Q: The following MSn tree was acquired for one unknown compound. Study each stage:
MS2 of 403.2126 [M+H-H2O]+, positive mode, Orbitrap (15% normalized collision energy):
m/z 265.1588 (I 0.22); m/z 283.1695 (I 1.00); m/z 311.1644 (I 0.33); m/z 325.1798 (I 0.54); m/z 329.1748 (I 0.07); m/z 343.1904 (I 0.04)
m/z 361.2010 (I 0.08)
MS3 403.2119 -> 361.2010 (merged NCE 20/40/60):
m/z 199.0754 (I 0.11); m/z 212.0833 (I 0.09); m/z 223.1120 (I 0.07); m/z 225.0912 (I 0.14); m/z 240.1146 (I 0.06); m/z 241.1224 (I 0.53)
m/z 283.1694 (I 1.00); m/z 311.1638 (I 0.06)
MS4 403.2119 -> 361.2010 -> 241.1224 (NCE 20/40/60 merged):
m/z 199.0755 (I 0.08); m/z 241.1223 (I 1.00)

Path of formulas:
C23H31O6+ -(C2H2O)-> C21H29O5+ -(C5H12O3)-> C16H17O2+
- Chemical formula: C23H32O7
- Identify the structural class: Prenol lipids / Diterpenoids
- What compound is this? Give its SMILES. COC(=O)C1(C)CCC(O)C2(C)c3cc(O)c(C(C)C)cc3C(O)C(OC(C)=O)C12
